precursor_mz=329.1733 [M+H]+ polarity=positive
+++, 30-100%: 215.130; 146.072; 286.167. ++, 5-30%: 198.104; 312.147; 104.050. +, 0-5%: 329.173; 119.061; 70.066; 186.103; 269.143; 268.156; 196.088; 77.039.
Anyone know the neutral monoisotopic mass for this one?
328.1648
Molecular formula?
C16H20N6O2
What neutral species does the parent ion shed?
H3N (ammonia) to 312.147, CHNO (isocyanic acid) to 286.167
Calc. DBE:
10
Which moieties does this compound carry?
amide, urea, benzene ring, pyrrolidine
Proposed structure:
CC(NC(N)=O)C(=O)N1CCCC1c1nc(-c2ccccc2)n[nH]1
MS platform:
Bruker timsTOF Pro 2
Collision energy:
stepped 20/40/60 eV
